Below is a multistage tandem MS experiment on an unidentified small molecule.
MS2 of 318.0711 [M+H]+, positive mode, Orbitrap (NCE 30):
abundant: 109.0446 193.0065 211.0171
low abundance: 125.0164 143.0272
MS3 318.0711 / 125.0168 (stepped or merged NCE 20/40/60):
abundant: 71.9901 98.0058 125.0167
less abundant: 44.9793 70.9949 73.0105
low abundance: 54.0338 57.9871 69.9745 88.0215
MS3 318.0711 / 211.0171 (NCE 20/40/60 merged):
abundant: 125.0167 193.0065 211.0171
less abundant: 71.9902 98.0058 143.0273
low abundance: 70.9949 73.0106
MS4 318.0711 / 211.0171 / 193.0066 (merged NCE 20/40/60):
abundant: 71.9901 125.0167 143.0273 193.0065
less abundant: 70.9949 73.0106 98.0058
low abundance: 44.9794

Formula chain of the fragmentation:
C15H13FN3O2S+, minus C10H8FNO2 gives C5H5N2S+
1. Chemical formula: C15H12FN3O2S
2. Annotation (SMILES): Cc1cn2c(=O)c(C(=O)NCc3ccc(F)cc3)cnc2s1
